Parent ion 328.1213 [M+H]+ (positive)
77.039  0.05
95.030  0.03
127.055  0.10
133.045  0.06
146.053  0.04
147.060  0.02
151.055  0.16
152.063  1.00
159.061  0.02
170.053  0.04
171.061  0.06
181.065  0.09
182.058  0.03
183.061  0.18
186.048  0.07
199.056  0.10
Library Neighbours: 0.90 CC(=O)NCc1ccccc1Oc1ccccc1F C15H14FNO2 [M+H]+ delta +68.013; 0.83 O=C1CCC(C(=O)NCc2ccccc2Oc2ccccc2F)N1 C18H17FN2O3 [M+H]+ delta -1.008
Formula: C16H14FN5O2
Fragments: 199.056 C13H8FO+, 183.061 C13H8F+, 171.061 C12H8F+, 170.053 C12H7F+, 151.055 C12H7+
Groups: amide; benzene ring; aryl fluoride
Smiles: O=C(Cn1cnnn1)NCc1ccccc1Oc1ccccc1F
Instrument: Bruker timsTOF Pro 2
Collision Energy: 60 eV
Ccs: 172.0
